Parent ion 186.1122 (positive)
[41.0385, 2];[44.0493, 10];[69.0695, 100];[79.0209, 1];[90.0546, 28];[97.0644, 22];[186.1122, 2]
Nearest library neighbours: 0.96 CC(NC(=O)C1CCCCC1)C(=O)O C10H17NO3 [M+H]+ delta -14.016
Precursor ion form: [M+H]+
Monoisotopic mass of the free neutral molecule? 185.1052
Predicted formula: C9H15NO3
Any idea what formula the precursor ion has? C9H16NO3+
What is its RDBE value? 3
What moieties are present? carboxylic acid; amide
Suggested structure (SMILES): CC(NC(=O)C1CCCC1)C(=O)O
MS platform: Orbitrap ID-X
CE: 20% (normalized)
